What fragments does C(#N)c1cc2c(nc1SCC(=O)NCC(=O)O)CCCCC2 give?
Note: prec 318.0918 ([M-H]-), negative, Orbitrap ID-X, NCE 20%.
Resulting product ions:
strong (>30%): 90.986 217.081 [C12H13N2S-] 226.099 274.102 [C14H16N3OS-]
medium (5-30%): 100.004 [C3H2NO3-] 244.109 318.092 [C15H16N3O3S-]
weak (<5%): 187.088 203.065 [C11H11N2S-]
